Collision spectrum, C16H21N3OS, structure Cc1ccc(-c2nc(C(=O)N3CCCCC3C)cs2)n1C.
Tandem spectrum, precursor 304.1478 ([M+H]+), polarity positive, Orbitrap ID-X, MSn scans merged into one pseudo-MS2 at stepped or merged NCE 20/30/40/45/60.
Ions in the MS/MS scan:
SMALL (≤ 5 %): 106.0651; 119.0603; 95.0491. MEDIUM (5–30 %): 177.0482; 65.0385; 120.0682; 205.0431; 118.0525; 132.0681. LARGE (> 30 %): 133.0759; 304.1479.
